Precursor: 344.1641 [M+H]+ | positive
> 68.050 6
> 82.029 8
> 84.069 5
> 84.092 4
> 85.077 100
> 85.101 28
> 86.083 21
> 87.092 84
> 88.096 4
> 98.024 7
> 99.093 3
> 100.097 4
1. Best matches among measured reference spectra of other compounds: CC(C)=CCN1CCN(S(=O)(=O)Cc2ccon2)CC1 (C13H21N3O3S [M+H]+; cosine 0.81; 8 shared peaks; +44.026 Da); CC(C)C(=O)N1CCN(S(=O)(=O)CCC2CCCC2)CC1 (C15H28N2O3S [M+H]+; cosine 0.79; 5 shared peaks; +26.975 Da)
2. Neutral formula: C15H25N3O4S
3. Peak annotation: 87.092 C4H11N2+, 85.101 C6H13+, 85.077 C4H9N2+, 84.092 C6H12+, 84.069 C4H8N2+, 82.029 C4H4NO+, 68.050 C4H6N+
4. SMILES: CC(C)C(C)(C)C(=O)N1CCN(S(=O)(=O)Cc2ccon2)CC1
5. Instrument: Bruker timsTOF Pro 2
6. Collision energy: 60 eV
7. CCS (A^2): 178.2
